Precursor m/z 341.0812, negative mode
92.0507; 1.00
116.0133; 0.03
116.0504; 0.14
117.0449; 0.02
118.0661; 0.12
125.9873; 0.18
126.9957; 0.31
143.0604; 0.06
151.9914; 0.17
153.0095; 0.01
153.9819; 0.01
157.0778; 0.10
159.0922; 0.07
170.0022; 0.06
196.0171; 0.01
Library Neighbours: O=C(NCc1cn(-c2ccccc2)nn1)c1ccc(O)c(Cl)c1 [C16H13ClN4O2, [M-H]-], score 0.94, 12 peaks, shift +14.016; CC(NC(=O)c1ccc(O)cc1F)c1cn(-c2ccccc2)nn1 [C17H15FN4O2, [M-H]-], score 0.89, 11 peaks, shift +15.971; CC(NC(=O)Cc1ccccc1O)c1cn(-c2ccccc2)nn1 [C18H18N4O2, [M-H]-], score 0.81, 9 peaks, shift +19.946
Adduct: [M-H]-
Candidate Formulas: C17H15ClN4O2 (+0.4 ppm), C10H20ClF4N2O2P (-0.7 ppm), C19H15FO5 (-5.5 ppm), C20H19FS2 (-8.0 ppm), C12H12F6N4O (-8.9 ppm); 102 CHNOPSFCl formulas within 10 ppm
Formula: C17H15ClN4O2
Fragments: 170.0022 C7H5ClNO2-, 157.0778 C10H9N2-, 151.9914 C7H3ClNO-, 143.0604 C9H7N2-, 126.9957 C6H4ClO-, 118.0661 C8H8N-, 116.0504 C8H6N-, 92.0507 C6H6N-
Groups: amide; phenol; benzene ring; aryl chloride
Name: 3-chloro-4-hydroxy-N-[1-(1-phenyl-1H-1,2,3-triazol-4-yl)ethyl]benzamide
Smiles: CC(NC(=O)c1ccc(O)c(Cl)c1)c1cn(-c2ccccc2)nn1
Instrument: Bruker timsTOF Pro 2
Collision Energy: 60 eV
Ccs: 188.8
